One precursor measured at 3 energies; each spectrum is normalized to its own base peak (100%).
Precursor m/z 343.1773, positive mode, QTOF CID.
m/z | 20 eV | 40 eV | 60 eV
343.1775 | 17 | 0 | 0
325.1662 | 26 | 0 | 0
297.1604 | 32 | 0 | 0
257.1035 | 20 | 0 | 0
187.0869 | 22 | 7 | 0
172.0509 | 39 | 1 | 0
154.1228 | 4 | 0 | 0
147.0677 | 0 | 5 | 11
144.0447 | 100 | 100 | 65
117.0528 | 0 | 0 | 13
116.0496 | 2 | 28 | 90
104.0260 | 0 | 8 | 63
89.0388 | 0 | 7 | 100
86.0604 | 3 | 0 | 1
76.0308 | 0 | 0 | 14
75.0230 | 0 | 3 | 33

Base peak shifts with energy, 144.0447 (C9H6NO+) first, then 89.0388 (C7H5+) at the top of the ramp.
{"adduct": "[M+H]+", "fragments": "325.1662 C18H21N4O2+, 257.1035 C13H13N4O2+, 172.0509 C9H6N3O+, 144.0447 C9H6NO+, 116.0496 C8H6N+, 89.0388 C7H5+, 76.0308 C6H4+, 75.0230 C6H3+", "formula": "C18H22N4O3", "name": "2-{4-[4-(1H-1,2,3-triazol-1-yl)benzoyl]morpholin-3-yl}cyclopentan-1-ol", "smiles": "O=C(c1ccc(-n2ccnn2)cc1)N1CCOCC1C1CCCC1O"}
